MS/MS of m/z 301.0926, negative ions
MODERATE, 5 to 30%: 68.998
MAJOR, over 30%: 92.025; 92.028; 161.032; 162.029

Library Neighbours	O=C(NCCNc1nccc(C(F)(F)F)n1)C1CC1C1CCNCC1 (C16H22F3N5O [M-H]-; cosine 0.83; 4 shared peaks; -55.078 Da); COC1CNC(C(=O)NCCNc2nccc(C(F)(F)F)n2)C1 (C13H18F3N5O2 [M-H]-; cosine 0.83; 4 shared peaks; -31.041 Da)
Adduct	[M-H]-
Candidate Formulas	C9H23ClN4OS2 (-1.0 ppm), C12H13F3N4O2 (+2.7 ppm), C17H16ClFN2 (+4.2 ppm), C15H12F2N4O (+6.5 ppm); 47 CHNOPSFCl formulas within 10 ppm
Formula	C12H13F3N4O2
Precursor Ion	C12H12F3N4O2-
Fragments	162.029 C5H3F3N3-; 161.032 C6H4F3N2-; 92.025 C4H2N3-; 68.998 C3HO2-
Smiles	CC(C)N1C(=O)CC(Nc2nccc(C(F)(F)F)n2)C1=O
Instrument	Bruker timsTOF Pro 2
Collision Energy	40 eV
Ccs	164.7
